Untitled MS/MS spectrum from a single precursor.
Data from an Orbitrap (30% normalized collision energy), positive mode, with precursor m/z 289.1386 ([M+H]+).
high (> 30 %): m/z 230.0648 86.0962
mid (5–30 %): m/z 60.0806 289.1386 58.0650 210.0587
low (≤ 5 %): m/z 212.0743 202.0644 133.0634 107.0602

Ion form [M+H]+; neutral M computed as 289.1386 - 1.0073 = 288.1313.
Within 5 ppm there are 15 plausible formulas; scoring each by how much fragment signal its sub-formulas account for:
C7H21ClN6O4 +0.1 ppm, 91%
C11H15F3N6 +1.0 ppm, 95%
C13H21FN2O2S +1.9 ppm, 98%
C8H17ClN10 -4.5 ppm, 39%
Parsimony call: C11H15F3N6 (+1.0 ppm, RDBE 6) beats C13H21FN2O2S, which covers the fragments equally but needs more heteroatom kinds.
Fragments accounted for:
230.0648 C8H7F3N5+, loss of C3H9N
212.0743 C8H8F2N5+, loss of C3H8FN
210.0587 C8H6F2N5+, loss of C3H10FN
86.0962 C5H12N+, loss of C6H4F3N5
60.0806 C3H10N+, loss of C8H6F3N5
58.0650 C3H8N+, loss of C8H8F3N5
Substructures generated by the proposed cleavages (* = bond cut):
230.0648 *CCNc1ccc2nnc(C(F)(F)F)n2n1
86.0962 *CCN(C)CC
60.0806 *N(C)CC
58.0650 *N(C)CC
ID: CCN(C)CCNc1ccc2nnc(C(F)(F)F)n2n1  FORMULA: C11H15F3N6
